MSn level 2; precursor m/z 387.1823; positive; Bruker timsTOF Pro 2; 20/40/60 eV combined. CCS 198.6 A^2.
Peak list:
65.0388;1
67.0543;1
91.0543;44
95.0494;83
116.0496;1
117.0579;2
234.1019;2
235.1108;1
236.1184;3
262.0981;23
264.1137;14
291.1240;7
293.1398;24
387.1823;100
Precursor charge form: [M+H]+
Any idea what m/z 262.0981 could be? C16H12N3O+
Anyone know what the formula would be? C23H22N4O2
Output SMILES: Cc1ccc(CN(C)C(=O)c2cn(Cc3ccccc3)nc2-c2cccnc2)o1
